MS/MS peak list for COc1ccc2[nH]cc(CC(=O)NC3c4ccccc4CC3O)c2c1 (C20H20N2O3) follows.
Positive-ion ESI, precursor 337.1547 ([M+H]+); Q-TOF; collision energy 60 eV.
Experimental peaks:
160.0767 <1000> 145.0532 <838> 133.0656 <180> 117.0581 <435>
115.0550 <107> 105.0706 <314> 103.0550 <113> 79.0549 <107>
